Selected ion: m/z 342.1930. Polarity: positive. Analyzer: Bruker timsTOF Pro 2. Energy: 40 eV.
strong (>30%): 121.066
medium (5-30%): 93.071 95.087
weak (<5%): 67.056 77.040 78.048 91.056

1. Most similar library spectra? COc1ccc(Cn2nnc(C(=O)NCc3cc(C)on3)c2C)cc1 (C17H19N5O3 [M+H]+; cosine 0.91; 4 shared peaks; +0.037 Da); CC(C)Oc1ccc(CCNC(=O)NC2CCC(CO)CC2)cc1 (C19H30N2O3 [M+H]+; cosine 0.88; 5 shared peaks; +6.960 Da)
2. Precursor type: [M+H]+
3. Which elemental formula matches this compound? C18H23N5O2
4. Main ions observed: 121.066 C8H9O+; 95.087 C7H11+; 93.071 C7H9+; 91.056 C7H7+; 77.040 C6H5+
5. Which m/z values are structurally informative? 121.066 = methoxybenzyl, 91.056 = benzyl/tropylium, 77.040 = phenyl
6. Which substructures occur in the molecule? methoxy, urea, benzene ring
7. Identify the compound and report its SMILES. COc1ccc(Cn2cnc(NC(=O)NC(C3CC3)C3CC3)n2)cc1
